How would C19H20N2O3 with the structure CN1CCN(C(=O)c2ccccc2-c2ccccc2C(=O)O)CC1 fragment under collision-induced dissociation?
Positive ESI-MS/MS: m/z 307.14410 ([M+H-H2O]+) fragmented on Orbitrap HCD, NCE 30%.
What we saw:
# tall [over 30%]
127.08631 [C6H11N2O+],181.06471 [C13H9O+]
# medium [5 to 30%]
98.08353 [C5H10N2+],99.09136 [C5H11N2+],307.14600
